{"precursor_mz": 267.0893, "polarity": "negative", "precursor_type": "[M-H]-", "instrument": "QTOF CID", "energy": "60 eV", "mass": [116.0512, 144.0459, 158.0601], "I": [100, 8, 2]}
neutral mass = 268.0960
candidate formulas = C14H12N4O2 (+2.1 ppm), C12H17N2O3P (-4.1 ppm), C9H13ClN8 (+5.2 ppm), C13H16O6 (+7.0 ppm); 21 CHNOPSFCl formulas within 10 ppm
formula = C14H12N4O2
smiles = Cn1cc(NC(=O)c2cc(O)nc3ccccc23)cn1
name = 2-hydroxy-N-(1-methyl-1H-pyrazol-4-yl)quinoline-4-carboxamide
